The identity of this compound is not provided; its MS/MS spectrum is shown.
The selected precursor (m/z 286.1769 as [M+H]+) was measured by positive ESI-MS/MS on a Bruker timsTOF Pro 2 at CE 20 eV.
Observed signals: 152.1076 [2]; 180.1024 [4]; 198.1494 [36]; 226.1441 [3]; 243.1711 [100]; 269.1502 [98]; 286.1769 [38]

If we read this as [M+H]+, the neutral should be 286.1769 - 1.0073 = 285.1696 Da.
Candidates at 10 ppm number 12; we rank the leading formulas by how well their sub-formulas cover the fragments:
C13H23N3O4 +2.7 ppm, 100%
C11H25F2N3OS +3.4 ppm, 83%
C8H24ClN7O2 +5.7 ppm, 1%
C11H20FN7O -6.0 ppm, 1%
m/z 198.1494: C11H20NO2+ (C13H23N3O4); unassigned (C11H25F2N3OS).
The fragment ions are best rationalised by C13H23N3O4 (delta +2.7 ppm, RDBE 4).
Explained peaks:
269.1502 C13H21N2O4+, loss of ammonia (H3N)
243.1711 C12H23N2O3+, loss of isocyanic acid (CHNO)
226.1441 C12H20NO3+, loss of CH4N2O
198.1494 C11H20NO2+, loss of C2H4N2O2
180.1024 C10H14NO2+, loss of C3H10N2O2
Proposed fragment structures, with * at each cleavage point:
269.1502 *C(=O)NC(=O)CN1C(C)CCC(C(=O)OCC)C1C
243.1711 *NC(=O)CN1C(C)CCC(C(=O)OCC)C1C
226.1441 *C(=O)CN1C(C)CCC(C(=O)OCC)C1C
198.1494 *CN1C(C)CCC(C(=O)OCC)C1C
The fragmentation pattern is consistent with CCOC(=O)C1CCC(C)N(CC(=O)NC(N)=O)C1C, formula C13H23N3O4.
